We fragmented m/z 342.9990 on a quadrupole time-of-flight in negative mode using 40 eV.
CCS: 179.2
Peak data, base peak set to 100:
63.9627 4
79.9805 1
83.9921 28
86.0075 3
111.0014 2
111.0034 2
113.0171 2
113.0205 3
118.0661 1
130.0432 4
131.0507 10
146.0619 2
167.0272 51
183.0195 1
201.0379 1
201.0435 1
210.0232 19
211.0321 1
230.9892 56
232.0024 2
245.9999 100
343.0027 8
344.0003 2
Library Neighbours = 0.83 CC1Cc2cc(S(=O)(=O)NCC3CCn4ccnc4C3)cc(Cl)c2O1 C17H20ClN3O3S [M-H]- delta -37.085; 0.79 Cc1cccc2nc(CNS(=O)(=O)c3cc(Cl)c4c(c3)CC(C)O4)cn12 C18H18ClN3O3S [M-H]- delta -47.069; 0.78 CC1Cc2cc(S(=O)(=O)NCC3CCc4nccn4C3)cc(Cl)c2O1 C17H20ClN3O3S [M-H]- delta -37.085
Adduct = [M-H]-
Formula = C13H13ClN2O3S2
Precursor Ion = C13H12ClN2O3S2-
Fragments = 245.9999 C9H9ClNO3S-, 230.9892 C9H8ClO3S-, 210.0232 C9H8NO3S-, 167.0272 C9H8ClO-, 83.9921 C3H2NS-
Smiles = CC1Cc2cc(S(=O)(=O)NCc3cscn3)cc(Cl)c2O1
